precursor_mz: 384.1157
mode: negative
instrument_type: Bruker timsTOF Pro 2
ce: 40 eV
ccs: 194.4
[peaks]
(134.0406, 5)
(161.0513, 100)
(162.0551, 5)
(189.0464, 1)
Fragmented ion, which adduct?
[M-H]-
Composition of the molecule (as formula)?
C20H17F2N3O3
How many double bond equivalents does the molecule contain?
13
Putative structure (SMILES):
O=C(Nc1cnc2c(F)cccc2c1)C(=O)NC(CO)Cc1ccc(F)cc1
